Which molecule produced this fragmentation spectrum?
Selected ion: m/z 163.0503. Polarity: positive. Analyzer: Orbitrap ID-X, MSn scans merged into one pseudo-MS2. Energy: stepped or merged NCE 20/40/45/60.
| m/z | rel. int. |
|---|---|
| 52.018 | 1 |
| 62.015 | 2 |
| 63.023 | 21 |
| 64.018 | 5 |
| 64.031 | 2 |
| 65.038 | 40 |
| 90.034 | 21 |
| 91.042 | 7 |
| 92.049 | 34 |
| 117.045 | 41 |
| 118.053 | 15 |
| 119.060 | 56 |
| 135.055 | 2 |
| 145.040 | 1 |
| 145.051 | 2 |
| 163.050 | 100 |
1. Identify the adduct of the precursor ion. [M+H]+
2. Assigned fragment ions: 119.060 C7H7N2+, 118.053 C7H6N2+, 117.045 C7H5N2+
3. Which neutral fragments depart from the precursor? CO2 (carbon dioxide) to 119.060; CH2O2 (formic acid (or H2O + CO)) to 117.045
4. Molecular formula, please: C8H6N2O2
5. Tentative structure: c12ccc(C(=O)O)cc1[nH]cn2
